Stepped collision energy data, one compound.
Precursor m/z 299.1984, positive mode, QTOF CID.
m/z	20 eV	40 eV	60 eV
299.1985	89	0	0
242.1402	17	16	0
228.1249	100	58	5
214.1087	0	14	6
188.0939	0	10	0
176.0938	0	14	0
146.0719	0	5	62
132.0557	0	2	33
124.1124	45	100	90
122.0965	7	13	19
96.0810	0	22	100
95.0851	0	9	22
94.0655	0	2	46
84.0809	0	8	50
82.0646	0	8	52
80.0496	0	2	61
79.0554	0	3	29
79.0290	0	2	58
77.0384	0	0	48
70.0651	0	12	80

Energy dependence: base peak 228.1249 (C12H14N5+) at low CE -> 96.0810 (C6H10N+) at high CE.
1. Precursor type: [M+H]+
2. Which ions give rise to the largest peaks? 242.1402 C13H16N5+, 228.1249 C12H14N5+, 214.1087 C11H12N5+, 188.0939 C9H10N5+, 176.0938 C8H10N5+, 146.0719 C8H8N3+, 132.0557 C7H6N3+, 124.1124 C8H14N+
3. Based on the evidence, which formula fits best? C16H22N6
4. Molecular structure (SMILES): Cc1ccn(-c2ccc(NC3CCN(C4CC4)CC3)nn2)n1
